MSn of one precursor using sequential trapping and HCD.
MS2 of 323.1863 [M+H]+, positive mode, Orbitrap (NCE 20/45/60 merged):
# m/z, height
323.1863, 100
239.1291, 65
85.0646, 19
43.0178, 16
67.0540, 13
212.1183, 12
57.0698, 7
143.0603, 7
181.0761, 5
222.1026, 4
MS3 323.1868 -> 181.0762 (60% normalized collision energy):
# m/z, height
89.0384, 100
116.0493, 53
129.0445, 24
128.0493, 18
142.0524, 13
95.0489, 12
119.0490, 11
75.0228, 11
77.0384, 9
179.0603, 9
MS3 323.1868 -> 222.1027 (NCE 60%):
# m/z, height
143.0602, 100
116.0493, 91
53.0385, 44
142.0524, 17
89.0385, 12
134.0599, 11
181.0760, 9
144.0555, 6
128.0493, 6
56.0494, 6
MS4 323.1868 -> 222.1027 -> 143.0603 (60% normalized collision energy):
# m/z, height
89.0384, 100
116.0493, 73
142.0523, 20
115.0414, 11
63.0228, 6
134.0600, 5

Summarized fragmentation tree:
C19H23N4O+ -(C5H11NO)-> C14H12N3+
FORMULA: C19H22N4O
SMILES: Cc1nc2c(-c3ccccc3)cnn2c(NCC2CCCO2)c1C
